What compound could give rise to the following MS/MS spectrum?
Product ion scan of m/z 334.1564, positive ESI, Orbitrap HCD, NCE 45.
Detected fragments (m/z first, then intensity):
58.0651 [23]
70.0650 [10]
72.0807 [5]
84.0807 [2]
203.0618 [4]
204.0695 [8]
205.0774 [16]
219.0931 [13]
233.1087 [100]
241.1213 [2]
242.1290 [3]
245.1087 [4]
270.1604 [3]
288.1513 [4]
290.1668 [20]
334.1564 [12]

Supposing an [M+H]+ ion, M works out to 334.1564 - 1.0073 = 333.1491 Da.
Formula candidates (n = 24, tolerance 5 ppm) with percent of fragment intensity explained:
C8H22F2N7O3P +0.4 ppm, 96%
C17H20FN3O3 +0.8 ppm, 100%
C9H24FN5O5S +2.7 ppm, 93%
Fragments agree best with C17H20FN3O3, which has 9 rings plus double bonds and a +0.8 ppm error.
Assign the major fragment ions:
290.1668 C16H21FN3O+, loss of carbon dioxide (CO2)
233.1087 C13H14FN2O+, loss of C4H7NO2
219.0931 C12H12FN2O+, loss of C5H9NO2
205.0774 C11H10FN2O+, loss of C6H11NO2
58.0651 C3H8N+, loss of C14H13FN2O3
Fragment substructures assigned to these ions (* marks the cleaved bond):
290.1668 *c1cn(CC)c2cc(N3CCN(C)CC3)c(F)cc2c1=O
Which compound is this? Pefloxacin, C17H20FN3O3, SMILES CCn1cc(C(=O)O)c(=O)c2cc(F)c(N3CCN(C)CC3)cc21.
